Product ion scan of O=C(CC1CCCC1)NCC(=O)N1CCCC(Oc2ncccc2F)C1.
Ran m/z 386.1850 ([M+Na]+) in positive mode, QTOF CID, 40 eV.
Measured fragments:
{"masses": [84.080, 95.034, 95.046, 105.031, 105.035, 121.062, 141.102, 168.074, 190.083, 190.085, 190.088, 201.037, 201.039, 273.158, 274.156, 386.186],
 "heights": [12, 3, 3, 3, 10, 2, 2, 4, 4, 3, 2, 9, 8, 100, 6, 97]}
